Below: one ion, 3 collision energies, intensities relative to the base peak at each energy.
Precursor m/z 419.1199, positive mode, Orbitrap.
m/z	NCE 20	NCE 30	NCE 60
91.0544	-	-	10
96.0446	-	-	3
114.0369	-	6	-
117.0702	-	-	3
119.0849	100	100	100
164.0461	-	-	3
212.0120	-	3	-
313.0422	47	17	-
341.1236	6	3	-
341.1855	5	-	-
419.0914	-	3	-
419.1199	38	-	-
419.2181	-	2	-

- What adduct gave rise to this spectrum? [M+H]+
- Which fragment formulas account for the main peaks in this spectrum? 313.0422 C11H13N4O3S2+; 119.0849 C9H11+
- What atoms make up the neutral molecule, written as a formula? C19H22N4O3S2
- Candidate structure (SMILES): Cc1ccc(C)c(Cn2nc3ccc(S(=O)(=O)N4CCSCC4)cn3c2=O)c1
